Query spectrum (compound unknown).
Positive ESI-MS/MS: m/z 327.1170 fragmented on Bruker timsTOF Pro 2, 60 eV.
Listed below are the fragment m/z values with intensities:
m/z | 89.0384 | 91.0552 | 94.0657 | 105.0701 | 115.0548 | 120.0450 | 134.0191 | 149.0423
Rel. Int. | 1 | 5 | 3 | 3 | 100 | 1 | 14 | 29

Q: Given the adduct [M+H]+, what is the neutral mass? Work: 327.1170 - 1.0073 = 326.1097 Da.
Q: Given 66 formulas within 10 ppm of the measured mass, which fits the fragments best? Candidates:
C11H18N8S2 +0.4 ppm, 100%
C18H18N2O2S +2.5 ppm, 100%
C10H14N8O5 +3.1 ppm, 100%
Although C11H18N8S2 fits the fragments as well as C18H18N2O2S does, the formula is C18H18N2O2S (+2.5 ppm, RDBE 11).
Reading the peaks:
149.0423 C9H9S+, loss of C9H10N2O2
134.0191 C8H6S+, loss of C10H13N2O2
115.0548 C9H7+, loss of C9H12N2O2S
91.0552 C7H7+, loss of C11H12N2O2S; benzyl/tropylium
Structural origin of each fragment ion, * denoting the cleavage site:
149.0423 *C1SCCc2ccccc21
134.0191 *SCCc1ccccc1*
91.0552 *Cc1ccccc1*
Everything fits CNC(=O)c1cccc(NC(=O)C2SCCc3ccccc32)c1, a C18H18N2O2S molecule.
